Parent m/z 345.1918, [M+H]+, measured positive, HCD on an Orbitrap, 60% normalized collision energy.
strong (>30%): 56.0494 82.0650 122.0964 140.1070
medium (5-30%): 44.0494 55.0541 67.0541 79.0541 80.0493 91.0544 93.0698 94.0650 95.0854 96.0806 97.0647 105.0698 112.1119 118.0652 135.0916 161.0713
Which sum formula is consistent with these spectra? C18H24N4O3. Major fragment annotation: 140.1070 C8H14NO+; 122.0964 C8H12N+; 95.0854 C7H11+; 82.0650 C5H8N+; 56.0494 C3H6N+. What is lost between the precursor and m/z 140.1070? C10H11N3O2. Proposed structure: CC1(c2cccc(NC(=O)CCC3CCNCC3)c2)NC(=O)NC1=O.
